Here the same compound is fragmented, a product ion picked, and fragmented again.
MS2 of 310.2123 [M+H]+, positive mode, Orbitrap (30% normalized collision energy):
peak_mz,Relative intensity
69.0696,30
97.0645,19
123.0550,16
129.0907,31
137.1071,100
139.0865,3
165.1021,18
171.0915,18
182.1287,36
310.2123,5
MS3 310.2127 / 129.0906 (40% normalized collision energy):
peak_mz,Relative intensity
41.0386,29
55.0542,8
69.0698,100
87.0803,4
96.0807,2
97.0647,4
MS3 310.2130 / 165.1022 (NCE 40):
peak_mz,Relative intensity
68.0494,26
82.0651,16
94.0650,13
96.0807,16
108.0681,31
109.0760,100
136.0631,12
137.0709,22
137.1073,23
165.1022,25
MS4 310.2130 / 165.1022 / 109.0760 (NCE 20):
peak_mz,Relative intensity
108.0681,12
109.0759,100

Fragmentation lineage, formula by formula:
C16H28N3O3+, minus C9H15N3O gives C7H13O2+
C16H28N3O3+, minus C7H15NO2 gives C9H13N2O+, minus C3H4O gives C6H9N2+
Formula	C16H27N3O3
Smiles	CCn1nc(C)c(CC(=O)NC(C)(C)CCC(=O)OC)c1C
